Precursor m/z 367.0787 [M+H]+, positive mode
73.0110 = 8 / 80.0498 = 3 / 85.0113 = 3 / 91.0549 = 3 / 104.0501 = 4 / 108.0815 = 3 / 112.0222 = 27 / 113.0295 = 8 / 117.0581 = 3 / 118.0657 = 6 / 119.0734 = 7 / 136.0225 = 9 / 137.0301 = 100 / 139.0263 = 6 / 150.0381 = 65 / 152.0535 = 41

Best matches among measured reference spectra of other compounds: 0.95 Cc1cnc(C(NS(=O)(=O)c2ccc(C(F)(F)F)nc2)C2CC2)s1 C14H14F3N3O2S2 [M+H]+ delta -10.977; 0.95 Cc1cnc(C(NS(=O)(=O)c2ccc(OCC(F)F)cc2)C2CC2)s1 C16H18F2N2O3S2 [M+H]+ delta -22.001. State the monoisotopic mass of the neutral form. 366.0708. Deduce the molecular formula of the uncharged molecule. C16H18N2O4S2. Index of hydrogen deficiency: 9. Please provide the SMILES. c12cccc(S(=O)(=O)NC(c3ncc(C)s3)C3CC3)c1OCCO2. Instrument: Bruker timsTOF Pro 2. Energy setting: 60 eV. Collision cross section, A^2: 177.9.
